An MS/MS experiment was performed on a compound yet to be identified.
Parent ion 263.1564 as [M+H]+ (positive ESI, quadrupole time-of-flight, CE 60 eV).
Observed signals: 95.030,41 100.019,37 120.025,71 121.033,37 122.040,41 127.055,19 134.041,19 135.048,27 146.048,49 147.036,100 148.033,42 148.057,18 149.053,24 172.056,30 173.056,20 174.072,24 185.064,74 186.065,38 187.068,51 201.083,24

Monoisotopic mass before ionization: 262.1481
Proposed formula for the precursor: C15H20FN2O+
Fragment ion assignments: 185.064 C12H8FN+; 147.036 C8H4FN2+; 120.025 C7H3FN+
What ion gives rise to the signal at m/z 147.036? C8H4FN2+
The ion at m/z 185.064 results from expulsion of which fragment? C3H12NO
Best-fit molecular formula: C15H19FN2O
What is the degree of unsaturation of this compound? 7
Structural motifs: alcohol, aniline nitrogen, nitrile, benzene ring, pyrrolidine, aryl fluoride
Structure, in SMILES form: CC(C)C1(CO)CCN(c2ccc(F)cc2C#N)C1
